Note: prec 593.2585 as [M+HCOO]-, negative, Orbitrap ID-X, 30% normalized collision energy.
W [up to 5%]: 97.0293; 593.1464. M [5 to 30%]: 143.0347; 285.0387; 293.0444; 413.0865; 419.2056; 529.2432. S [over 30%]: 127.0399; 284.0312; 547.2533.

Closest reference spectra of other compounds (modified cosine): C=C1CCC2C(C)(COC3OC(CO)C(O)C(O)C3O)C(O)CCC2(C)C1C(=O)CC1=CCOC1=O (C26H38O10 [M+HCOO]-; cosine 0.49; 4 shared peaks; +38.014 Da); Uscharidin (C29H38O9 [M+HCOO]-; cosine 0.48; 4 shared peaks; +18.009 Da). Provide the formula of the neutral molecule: C29H40O10. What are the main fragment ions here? 547.2533 C29H39O10-; 529.2432 C29H37O9-; 419.2056 C23H31O7-; 143.0347 C6H7O4-; 127.0399 C6H7O3-. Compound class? Lipids and lipid-like molecules > Steroids and steroid derivatives > Steroid lactones. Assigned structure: CC1CC(O)C2(O)OC3CC4(C=O)C(CCC5C4CCC4(C)C(O)(C6=CC(=O)OC6)CCC54O)CC3OC2O1.
